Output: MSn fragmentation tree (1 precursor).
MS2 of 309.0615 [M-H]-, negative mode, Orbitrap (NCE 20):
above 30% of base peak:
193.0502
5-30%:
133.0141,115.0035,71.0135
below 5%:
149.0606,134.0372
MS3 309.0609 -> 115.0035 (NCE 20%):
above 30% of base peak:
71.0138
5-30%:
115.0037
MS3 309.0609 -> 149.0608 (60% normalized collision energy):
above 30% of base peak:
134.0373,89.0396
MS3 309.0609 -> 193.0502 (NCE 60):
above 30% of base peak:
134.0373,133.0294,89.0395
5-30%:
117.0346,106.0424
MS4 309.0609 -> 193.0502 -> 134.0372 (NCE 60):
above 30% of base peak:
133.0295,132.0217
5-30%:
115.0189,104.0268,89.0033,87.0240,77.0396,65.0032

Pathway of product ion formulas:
C14H13O8- -(C10H10O4)-> C4H3O4-
C14H13O8- -(C5H4O6)-> C9H9O2-
C14H13O8- -(C4H4O4)-> C10H9O4- -(C2H3O2)-> C8H6O2-
1. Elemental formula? C14H14O8
2. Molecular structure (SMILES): COc1cc(C=CC(=O)OC(CC(=O)O)C(=O)O)ccc1O
3. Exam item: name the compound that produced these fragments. feruloyl malate
4. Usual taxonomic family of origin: Fabaceae
